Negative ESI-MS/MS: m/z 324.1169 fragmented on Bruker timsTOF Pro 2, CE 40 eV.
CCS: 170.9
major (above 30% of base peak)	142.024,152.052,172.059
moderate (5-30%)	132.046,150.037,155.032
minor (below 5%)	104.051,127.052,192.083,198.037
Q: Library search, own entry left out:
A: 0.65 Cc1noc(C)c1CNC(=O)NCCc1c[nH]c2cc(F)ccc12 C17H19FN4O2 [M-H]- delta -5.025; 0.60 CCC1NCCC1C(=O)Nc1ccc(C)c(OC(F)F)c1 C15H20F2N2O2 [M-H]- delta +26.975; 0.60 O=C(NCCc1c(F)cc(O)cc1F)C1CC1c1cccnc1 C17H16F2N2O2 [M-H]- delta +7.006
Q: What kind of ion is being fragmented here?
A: [M-H]-
Q: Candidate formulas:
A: C15H17F2N3O3 (+1.2 ppm), C12H22Cl2FN5 (+1.7 ppm), C13H17ClFN7 (+7.3 ppm), C21H15N3O (+8.2 ppm); 47 CHNOPSFCl formulas within 10 ppm
Q: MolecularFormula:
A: C15H17F2N3O3
Q: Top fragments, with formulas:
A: 172.059 C8H8F2NO-; 155.032 C8H5F2O-; 152.052 C8H7FNO-; 132.046 C8H6NO-; 127.052 C5H7N2O2-
Q: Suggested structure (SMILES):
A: c1(CCNC(=O)Nc2c(C)noc2CC)c(F)cc(O)cc1F
Q: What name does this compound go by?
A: 1-[2-(2,6-difluoro-4-hydroxyphenyl)ethyl]-3-(5-ethyl-3-methyl-1,2-oxazol-4-yl)urea
